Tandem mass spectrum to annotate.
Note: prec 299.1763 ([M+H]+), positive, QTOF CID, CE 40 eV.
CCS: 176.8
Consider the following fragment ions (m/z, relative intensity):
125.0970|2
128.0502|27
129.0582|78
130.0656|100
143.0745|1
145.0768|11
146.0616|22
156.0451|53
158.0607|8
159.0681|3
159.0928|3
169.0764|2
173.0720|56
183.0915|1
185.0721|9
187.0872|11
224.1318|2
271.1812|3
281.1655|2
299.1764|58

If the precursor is [M+H]+, then M = 299.1763 - 1.0073 = 298.1690 Da.
A 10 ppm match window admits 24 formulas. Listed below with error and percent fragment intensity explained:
C9H24FN6O2P +2.6 ppm, 71%
C18H22N2O2 +3.0 ppm, 100%
C8H20F2N8O2 +4.3 ppm, 73%
C11H19FN8O +8.2 ppm, 58%
Result: C18H22N2O2 explains the most MS/MS signal at +3.0 ppm, RDBE 9.
Diagnostic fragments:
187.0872 C11H11N2O+, loss of C7H12O
173.0720 C10H9N2O+, loss of C8H14O
156.0451 C10H6NO+, loss of C8H17NO
145.0768 C9H9N2+, loss of C9H14O2
130.0656 C9H8N+, loss of C9H15NO2
129.0582 C9H7N+, loss of C9H16NO2
128.0502 C9H6N+, loss of C9H17NO2
Top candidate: N-[(4-ethyloxan-4-yl)methyl]quinoline-4-carboxamide, C18H22N2O2, SMILES CCC1(CNC(=O)c2ccnc3ccccc23)CCOCC1
